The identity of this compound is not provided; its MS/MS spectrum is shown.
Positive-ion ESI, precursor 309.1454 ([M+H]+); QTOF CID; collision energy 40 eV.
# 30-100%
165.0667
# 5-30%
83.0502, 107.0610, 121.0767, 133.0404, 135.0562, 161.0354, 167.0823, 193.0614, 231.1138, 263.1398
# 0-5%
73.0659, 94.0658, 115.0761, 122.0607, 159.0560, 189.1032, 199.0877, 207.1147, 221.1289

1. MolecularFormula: C15H20N2O5
2. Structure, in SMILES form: COC(=O)Nc1ccc(NC(=O)CC(C)(C)CC(=O)O)cc1
3. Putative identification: 4-({4-[(methoxycarbonyl)amino]phenyl}carbamoyl)-3,3-dimethylbutanoic acid
